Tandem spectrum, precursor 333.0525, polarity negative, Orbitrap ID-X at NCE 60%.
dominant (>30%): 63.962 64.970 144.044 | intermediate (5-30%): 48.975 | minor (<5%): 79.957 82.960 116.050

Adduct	[M-H]-
Formula	C13H13F3N2O3S
Smiles	O=S(=O)(CCC(F)(F)F)NCc1cncc(-c2ccco2)c1
